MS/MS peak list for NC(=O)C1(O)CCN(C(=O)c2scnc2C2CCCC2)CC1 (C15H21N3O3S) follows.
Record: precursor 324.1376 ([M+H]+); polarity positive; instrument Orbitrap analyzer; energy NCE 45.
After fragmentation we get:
strong (>30%): 162.037 [C9H8NS+] 180.048 [C9H10NOS+] 279.117 [C14H19N2O2S+]
medium (5-30%): 91.054 98.060 [C5H8NO+] 100.076 [C5H10NO+] 110.060 [C6H8NO+] 118.065 119.049 125.042 135.026 [C8H7S+] 136.022 [C7H6NS+] 145.097 [C6H13N2O2+] 152.053 [C8H10NS+] 324.138 [C15H22N3O3S+]
weak (<5%): 93.070 124.021 [C6H6NS+] 125.071 [C6H9N2O+] 153.037 235.144
